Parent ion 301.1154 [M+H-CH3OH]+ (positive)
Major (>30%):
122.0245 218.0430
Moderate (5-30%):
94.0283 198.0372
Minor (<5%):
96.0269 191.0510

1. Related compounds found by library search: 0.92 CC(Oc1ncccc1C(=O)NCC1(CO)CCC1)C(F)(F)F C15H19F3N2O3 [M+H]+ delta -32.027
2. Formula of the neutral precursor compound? C15H19F3N2O3
3. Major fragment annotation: 218.0430 C9H7F3NO2+; 198.0372 C9H6F2NO2+; 122.0245 C6H4NO2+
4. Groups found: amide, methoxy, pyridine, trifluoromethyl
5. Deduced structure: COC1(CNC(=O)c2cccnc2OC(C)C(F)(F)F)CCC1
6. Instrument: Bruker timsTOF Pro 2
7. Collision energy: 40 eV
8. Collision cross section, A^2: 159.5
